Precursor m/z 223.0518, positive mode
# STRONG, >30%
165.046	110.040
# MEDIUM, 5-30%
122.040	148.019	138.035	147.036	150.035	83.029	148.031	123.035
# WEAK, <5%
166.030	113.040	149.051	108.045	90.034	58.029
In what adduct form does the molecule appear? [M+H]+. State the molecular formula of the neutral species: C10H7FN2O3. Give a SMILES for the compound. O=C(O)Cn1cnc2ccc(F)cc2c1=O. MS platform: Orbitrap ID-X. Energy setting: NCE 60%.
